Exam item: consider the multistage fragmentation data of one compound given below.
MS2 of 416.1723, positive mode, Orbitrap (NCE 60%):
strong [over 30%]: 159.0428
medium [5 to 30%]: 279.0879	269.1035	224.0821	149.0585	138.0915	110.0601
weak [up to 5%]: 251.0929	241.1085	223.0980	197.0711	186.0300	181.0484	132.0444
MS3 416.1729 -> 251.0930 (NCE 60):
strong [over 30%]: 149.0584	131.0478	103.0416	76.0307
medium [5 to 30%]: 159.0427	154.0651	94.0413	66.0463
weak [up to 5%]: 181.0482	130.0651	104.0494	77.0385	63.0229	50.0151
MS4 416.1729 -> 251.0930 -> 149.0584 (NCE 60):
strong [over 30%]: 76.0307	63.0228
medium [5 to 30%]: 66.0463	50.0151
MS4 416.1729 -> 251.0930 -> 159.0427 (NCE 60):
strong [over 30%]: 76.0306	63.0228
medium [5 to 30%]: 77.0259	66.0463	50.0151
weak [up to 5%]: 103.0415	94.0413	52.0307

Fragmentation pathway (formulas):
C23H22N5O3+ -(C9H11NO2)-> C14H11N4O+ -(C6H6N)-> C8H5N3O+
Which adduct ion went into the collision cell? [M+H]+. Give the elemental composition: C23H21N5O3. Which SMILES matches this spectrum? CCOc1ccc(NC(=O)Cc2nnc3ccc(C(=O)Nc4ccccc4)cn23)cc1. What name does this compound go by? 3-{[(4-ETHOXYPHENYL)CARBAMOYL]METHYL}-N-PHENYL-[1,2,4]TRIAZOLO[4,3-A]PYRIDINE-6-CARBOXAMIDE.
